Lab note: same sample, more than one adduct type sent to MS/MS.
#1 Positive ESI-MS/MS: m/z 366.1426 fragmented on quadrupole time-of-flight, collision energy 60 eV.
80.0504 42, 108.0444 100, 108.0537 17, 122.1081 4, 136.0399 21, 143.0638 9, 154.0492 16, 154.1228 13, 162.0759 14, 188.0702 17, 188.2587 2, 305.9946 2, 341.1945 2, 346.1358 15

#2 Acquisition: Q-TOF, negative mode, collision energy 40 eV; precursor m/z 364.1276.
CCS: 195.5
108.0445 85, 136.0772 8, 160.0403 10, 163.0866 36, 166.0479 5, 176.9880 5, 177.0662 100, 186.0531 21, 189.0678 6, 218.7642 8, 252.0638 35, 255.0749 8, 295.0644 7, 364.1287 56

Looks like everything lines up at 365.1353 from 366.1426 as [M+H]+; 365.1349 from 364.1276 as [M-H]- neutral.
Q: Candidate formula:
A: C18H18F3N3O2
Q: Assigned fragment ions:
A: from the [M+H]+ precursor, 346.1358 C18H18F2N3O2+; 188.0702 C11H10NO2+; 136.0399 C7H6NO2+; 108.0444 C6H6NO+
Q: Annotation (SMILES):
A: Cc1cc(C(=O)N2CCN(c3ccc(C(F)(F)F)cc3)CC2)cc(O)n1
Q: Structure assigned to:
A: 6-methyl-4-{4-[4-(trifluoromethyl)phenyl]piperazine-1-carbonyl}pyridin-2-ol
